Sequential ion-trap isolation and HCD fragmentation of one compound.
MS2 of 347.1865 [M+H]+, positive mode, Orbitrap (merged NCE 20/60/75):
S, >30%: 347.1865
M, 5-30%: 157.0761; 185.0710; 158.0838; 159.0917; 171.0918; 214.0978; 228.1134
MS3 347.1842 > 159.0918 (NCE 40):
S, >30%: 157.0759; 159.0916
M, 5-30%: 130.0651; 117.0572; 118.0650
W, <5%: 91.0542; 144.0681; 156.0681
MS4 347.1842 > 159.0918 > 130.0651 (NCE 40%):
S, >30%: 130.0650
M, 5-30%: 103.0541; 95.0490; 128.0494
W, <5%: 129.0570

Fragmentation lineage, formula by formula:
C21H23N4O+ -(C11H12N2O)-> C10H11N2+ -(CH3N)-> C9H8N+
1. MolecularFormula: C21H22N4O
2. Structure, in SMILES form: Cn1cc(-c2ccncc2)cc1C(=O)N1CCN(c2ccccc2)CC1
